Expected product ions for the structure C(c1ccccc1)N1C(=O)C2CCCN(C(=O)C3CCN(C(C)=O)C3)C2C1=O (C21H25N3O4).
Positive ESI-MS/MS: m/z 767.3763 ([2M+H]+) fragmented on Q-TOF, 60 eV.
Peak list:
Large [over 30%]: m/z 245.1291 [C14H17N2O2+], 384.1925 [C21H26N3O4+], 98.0605 [C5H8NO+]
Medium [5 to 30%]: m/z 217.1331 [C13H17N2O+], 140.0705 [C7H10NO2+], 342.1800 [C19H24N3O3+]
Small [up to 5%]: m/z 91.0536 [C7H7+], 249.1235 [C13H17N2O3+], 112.0767 [C6H10NO+]
